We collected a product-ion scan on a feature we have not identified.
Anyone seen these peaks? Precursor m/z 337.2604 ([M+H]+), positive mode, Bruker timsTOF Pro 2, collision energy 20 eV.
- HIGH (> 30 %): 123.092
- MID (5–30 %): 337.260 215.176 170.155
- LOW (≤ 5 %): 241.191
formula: C18H32N4O2
smiles: Cc1nn(C)cc1C(C)NC(=O)C(C(C)C)N1CC(C)OC(C)C1
